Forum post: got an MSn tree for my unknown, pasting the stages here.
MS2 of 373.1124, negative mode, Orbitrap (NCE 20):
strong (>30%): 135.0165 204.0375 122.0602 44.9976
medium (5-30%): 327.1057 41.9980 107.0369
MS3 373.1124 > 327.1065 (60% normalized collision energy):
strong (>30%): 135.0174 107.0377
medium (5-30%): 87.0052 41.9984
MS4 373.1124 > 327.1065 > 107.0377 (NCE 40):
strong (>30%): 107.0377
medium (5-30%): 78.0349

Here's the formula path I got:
C15H16F3N4O4- -(CH2O2)-> C14H14F3N4O2-
Question: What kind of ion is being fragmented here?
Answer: [M+HCOO]-
Question: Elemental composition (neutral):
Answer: C14H15F3N4O2
Question: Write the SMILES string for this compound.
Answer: COc1cccc(NC(=O)NCCn2ccc(C(F)(F)F)n2)c1
